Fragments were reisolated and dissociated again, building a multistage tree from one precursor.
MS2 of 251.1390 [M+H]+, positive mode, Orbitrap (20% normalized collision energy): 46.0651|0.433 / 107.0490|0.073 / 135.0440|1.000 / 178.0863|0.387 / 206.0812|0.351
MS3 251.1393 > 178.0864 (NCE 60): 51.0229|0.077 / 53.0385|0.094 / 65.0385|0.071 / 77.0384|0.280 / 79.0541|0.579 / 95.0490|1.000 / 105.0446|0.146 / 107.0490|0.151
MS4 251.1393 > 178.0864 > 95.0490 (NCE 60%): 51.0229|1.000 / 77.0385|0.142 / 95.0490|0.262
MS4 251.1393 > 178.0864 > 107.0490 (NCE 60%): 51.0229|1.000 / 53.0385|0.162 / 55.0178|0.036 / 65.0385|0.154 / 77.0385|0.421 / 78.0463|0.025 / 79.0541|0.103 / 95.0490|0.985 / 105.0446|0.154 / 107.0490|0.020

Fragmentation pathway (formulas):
C13H19N2O3+ -(C3H7NO)-> C10H12NO2+ -(C4H5NO)-> C6H7O+
C13H19N2O3+ -(C3H7NO)-> C10H12NO2+ -(C3H5NO)-> C7H7O+
formula: C13H18N2O3
smiles: CC(NC(=O)c1ccoc1C1CC1)C(=O)N(C)C
